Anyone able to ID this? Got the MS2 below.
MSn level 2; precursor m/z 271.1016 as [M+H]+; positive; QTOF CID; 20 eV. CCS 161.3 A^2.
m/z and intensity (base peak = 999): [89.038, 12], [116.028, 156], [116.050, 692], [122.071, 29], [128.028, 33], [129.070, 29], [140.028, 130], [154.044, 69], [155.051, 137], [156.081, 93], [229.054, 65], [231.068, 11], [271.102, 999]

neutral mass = 270.0939
precursor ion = C14H15N4S+
fragments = 155.051 C6H9N3S+, 154.044 C6H8N3S+, 140.028 C5H6N3S+, 116.050 C8H6N+, 116.028 C3H6N3S+
formula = C14H14N4S
rdbe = 10
groups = nitrile, thioether, benzene ring
smiles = C=CCn1c(C)nnc1SCc1cccc(C#N)c1
